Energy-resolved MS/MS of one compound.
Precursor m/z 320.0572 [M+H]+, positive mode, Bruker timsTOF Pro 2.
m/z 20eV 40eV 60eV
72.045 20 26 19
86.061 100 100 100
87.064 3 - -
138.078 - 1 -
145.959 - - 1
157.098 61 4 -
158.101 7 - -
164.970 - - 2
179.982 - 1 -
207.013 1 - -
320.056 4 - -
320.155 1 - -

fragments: 157.098 C7H13N2O2+, 86.061 C4H8NO+, 72.045 C3H6NO+
formula: C12H15Cl2N3O3
smiles: c1(Cl)cc(Cl)cnc1OCCNC(=O)C1COCCN1
